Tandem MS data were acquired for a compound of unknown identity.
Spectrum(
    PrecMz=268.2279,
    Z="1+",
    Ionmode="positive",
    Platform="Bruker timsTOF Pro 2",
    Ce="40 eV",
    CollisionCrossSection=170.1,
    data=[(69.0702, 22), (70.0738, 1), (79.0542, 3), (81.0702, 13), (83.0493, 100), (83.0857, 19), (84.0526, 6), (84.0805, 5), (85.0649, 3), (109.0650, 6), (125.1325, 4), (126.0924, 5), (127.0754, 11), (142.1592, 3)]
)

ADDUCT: [M+H]+
FORMULA: C16H29NO2
SMILES: CC(CC1CCCCC1)NC(=O)CC1CCOCC1
